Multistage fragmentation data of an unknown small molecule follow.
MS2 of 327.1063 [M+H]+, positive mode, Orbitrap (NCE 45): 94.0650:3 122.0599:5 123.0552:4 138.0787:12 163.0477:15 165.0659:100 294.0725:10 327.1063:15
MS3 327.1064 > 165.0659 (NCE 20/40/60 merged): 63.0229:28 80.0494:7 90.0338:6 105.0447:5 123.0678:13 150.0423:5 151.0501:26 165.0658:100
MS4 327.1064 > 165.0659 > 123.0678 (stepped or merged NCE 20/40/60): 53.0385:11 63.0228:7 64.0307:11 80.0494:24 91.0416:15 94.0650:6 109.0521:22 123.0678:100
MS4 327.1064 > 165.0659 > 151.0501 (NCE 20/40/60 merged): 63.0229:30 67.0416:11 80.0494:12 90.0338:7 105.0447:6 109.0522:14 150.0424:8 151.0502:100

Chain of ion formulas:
C14H14F3N4O2+ -(C6H5F3N2)-> C8H9N2O2+ -(CNO)-> C7H9NO+
C14H14F3N4O2+ -(C6H5F3N2)-> C8H9N2O2+ -(CH2)-> C7H7N2O2+
From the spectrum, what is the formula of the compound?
C14H13F3N4O2
What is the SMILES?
c1c(CNC(=O)c2cc(C(F)(F)F)nc(C)n2)ccnc1OC
